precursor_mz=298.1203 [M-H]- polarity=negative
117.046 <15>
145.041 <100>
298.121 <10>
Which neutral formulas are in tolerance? C8H19ClFN7O2 (+1.0 ppm), C11H20F3N3OS (-1.1 ppm), C13H18FN3O4 (-1.9 ppm), C16H17N3O3 (+2.0 ppm); 31 CHNOPSFCl formulas within 10 ppm. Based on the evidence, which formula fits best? C16H17N3O3. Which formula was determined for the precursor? C16H16N3O3-. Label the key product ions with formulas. 145.041 C8H5N2O-, 117.046 C7H5N2-. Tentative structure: O=C(NCC1CC2CCC1O2)c1n[nH]c2ccccc2c1=O. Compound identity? rac-N-{[(1R,2R,4S)-7-oxabicyclo[2.2.1]heptan-2-yl]methyl}-4-oxo-1,4-dihydrocinnoline-3-carboxamide. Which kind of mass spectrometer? Bruker timsTOF Pro 2. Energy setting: 40 eV. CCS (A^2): 175.4.
